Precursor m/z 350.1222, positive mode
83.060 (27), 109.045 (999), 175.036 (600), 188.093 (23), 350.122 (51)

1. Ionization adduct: [M+H]+
2. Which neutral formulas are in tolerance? C16H14F3N5O (-0.3 ppm), C10H24FN3O5S2 (+2.2 ppm), C13H21ClFN5OS (+2.8 ppm), C15H18F3NO5 (+3.5 ppm), C12H16N9O2P (-4.4 ppm); 40 CHNOPSFCl formulas within 5 ppm
3. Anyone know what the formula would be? C16H14F3N5O
4. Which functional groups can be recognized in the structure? benzene ring, pyrazole, pyrimidine, trifluoromethyl
5. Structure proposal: Cc1cnn(-c2cc(NCc3ccccc3OC(F)(F)F)ncn2)c1
6. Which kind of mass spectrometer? Orbitrap ID-X
7. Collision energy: 45% (normalized)
